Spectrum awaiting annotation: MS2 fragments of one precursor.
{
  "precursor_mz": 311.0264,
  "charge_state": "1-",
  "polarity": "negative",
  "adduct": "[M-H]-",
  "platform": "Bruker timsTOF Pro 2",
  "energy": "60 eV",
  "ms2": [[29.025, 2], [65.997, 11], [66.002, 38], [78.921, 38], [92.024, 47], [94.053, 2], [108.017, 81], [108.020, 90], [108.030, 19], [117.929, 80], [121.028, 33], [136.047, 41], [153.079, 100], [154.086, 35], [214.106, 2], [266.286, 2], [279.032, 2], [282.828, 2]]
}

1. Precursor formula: C10H12BrN6O-
2. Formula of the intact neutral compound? C10H13BrN6O
3. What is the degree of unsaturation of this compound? 7
4. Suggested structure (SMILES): CN(C)C(=O)c1cn[nH]c1NCc1[nH]ncc1Br
